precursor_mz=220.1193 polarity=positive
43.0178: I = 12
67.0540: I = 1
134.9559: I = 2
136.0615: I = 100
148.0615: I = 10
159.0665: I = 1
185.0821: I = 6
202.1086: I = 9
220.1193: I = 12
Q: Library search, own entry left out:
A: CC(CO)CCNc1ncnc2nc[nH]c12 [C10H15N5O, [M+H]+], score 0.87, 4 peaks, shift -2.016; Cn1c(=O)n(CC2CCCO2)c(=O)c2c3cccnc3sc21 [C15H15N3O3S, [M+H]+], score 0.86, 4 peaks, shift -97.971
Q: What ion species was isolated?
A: [M+H]+
Q: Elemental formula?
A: C10H13N5O
Q: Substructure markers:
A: 136.0615 = protonated adenine
Q: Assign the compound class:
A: Organoheterocyclic compounds > Imidazopyrimidines
Q: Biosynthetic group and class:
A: Alkaloids; Pseudoalkaloids
Q: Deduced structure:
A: CC(=CCNc1ncnc2nc[nH]c12)CO
Q: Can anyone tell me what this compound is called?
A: trans-Zeatin
Q: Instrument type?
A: Orbitrap ID-X
Q: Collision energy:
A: 30% (normalized)
